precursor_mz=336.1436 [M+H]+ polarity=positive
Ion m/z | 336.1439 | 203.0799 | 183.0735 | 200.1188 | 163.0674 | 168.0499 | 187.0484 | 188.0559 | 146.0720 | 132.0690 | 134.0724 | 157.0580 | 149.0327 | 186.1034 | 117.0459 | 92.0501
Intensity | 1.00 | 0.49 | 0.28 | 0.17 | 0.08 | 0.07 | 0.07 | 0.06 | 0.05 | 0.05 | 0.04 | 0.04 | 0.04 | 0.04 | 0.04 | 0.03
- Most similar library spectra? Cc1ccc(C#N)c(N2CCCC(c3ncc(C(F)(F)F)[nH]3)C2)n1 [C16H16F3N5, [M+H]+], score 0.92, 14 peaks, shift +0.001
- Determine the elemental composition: C16H16F3N5
- What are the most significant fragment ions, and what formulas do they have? 203.0799 C9H10F3N2+; 200.1188 C12H14N3+; 187.0484 C8H6F3N2+; 183.0735 C9H9F2N2+; 163.0674 C9H8FN2+
- Canonical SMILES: c1cc(C)c(C#N)c(N2CCCC(c3ncc(C(F)(F)F)[nH]3)C2)n1
- Which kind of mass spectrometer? Bruker timsTOF Pro 2
- Energy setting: stepped 20/40/60 eV
- Collision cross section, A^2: 170.7
